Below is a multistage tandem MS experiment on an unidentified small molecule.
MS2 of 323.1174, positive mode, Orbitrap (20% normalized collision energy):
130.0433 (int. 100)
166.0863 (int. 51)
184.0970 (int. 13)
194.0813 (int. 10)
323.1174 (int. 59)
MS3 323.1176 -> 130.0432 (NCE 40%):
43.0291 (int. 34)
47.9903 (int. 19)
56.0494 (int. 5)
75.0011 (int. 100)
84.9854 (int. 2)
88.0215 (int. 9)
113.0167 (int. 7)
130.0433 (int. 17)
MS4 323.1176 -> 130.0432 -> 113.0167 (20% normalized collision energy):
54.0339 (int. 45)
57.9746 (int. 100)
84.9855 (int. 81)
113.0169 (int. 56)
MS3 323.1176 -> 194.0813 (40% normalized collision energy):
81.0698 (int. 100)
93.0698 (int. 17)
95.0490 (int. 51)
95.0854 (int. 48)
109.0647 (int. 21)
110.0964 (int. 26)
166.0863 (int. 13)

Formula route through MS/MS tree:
C14H19N4O3S+ -(C10H11NO3)-> C4H8N3S+ -(H3N)-> C4H5N2S+
C14H19N4O3S+ -(C4H7N3S)-> C10H12NO3+
1. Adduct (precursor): [M+H]+
2. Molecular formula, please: C14H18N4O3S
3. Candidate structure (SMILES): CCc1nnc(NC(=O)CN2C(=O)C3CCCCC3C2=O)s1
